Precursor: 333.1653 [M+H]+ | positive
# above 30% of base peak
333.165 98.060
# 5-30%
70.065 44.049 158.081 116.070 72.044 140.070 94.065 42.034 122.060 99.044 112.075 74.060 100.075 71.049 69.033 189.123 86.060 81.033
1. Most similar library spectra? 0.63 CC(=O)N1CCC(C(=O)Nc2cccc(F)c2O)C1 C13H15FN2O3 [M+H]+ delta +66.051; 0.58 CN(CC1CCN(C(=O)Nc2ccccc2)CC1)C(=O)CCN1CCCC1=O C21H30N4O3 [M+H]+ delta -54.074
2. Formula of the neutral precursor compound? C14H24N2O7
3. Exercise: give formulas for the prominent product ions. 98.060 C5H8NO+, 70.065 C4H8N+, 44.049 C2H6N+
4. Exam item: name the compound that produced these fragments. Spectinomycin
5. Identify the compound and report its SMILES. C1(NC)C(O)C(NC)C2OC3(O)C(=O)CC(C)OC3OC2C1O
6. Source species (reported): Streptomyces spectabilis, Streptomyces netropsis, Streptomyces venezuelae
7. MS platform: Orbitrap ID-X, MSn scans merged into one pseudo-MS2
8. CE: merged NCE 20/40/45/60
